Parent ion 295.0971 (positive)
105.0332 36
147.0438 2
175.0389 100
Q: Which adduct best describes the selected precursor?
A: [M+H]+
Q: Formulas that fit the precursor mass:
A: C11H20ClN2O3P (-0.6 ppm), C9H16FN4O4P (+1.7 ppm), C15H15FO5 (-1.8 ppm), C18H14O4 (+2.1 ppm), C8H15FN6O3S (-4.1 ppm); 23 CHNOPSFCl formulas within 5 ppm
Q: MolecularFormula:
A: C18H14O4
Q: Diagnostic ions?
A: 105.0332 = benzoyl
Q: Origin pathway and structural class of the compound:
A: Shikimates and Phenylpropanoids / Flavonoids
Q: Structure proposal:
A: c1cc2occc2c(OC)c1C(=O)CC(=O)c1ccccc1
Q: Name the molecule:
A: Pongamol
Q: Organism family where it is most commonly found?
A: Fabaceae
Q: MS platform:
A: Orbitrap ID-X
Q: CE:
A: NCE 30
